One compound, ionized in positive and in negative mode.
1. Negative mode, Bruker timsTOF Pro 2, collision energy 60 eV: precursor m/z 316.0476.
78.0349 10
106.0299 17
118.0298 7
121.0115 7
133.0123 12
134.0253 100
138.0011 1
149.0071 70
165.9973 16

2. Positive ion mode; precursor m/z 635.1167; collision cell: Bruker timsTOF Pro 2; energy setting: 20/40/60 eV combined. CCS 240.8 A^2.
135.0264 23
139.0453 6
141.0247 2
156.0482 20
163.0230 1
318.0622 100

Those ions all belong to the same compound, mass 317.0549 from 316.0476 as [M-H]-, 317.0547 from 635.1167 as [2M+H]+.
Determine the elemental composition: C16H15NO2S2. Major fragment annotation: from the [M-H]- precursor, 165.9973 C7H4NO2S-; 149.0071 C8H5OS-; 133.0123 C8H5S-; 121.0115 C7H5S-; 118.0298 C7H4NO-. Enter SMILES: CS(=O)c1ccc(NC(=O)C2CSc3ccccc32)cc1. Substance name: N-(4-methanesulfinylphenyl)-2,3-dihydro-1-benzothiophene-3-carboxamide.
